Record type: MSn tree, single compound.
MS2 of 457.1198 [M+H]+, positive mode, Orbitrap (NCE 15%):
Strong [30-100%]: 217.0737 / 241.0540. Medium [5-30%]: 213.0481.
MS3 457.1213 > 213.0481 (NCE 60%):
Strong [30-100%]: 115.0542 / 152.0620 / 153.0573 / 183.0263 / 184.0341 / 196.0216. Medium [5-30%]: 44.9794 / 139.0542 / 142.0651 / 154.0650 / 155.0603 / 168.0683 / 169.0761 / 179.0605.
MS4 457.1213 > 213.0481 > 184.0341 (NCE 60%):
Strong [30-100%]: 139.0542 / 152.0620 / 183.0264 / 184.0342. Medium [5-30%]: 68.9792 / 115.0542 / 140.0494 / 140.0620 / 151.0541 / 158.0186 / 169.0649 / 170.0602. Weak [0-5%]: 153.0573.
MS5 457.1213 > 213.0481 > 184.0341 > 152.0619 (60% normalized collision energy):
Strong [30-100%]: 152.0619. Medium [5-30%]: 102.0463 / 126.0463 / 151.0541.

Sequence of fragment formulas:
C21H22ClN6O2S+ -(C9H13ClN4O2)-> C12H9N2S+ -(HN2)-> C12H8S+ -(S)-> C12H8+
Suggest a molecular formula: C21H21ClN6O2S
Structure, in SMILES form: CCCCc1nc(Cl)c(C(=O)OC)n1Cc1ccc(-c2ccccc2-c2nn[nH]n2)s1
